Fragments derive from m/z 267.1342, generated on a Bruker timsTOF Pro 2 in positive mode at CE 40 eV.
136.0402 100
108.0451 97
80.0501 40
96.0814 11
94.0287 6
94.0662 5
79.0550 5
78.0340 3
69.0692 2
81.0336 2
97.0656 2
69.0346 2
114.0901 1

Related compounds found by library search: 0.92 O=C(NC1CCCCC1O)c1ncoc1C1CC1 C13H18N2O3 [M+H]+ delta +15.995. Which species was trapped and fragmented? [M+H]+. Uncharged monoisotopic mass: 266.1267. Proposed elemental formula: C13H18N2O4. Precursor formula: C13H19N2O4+. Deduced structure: CC1(CO)CC(O)CN1C(=O)c1ncoc1C1CC1.
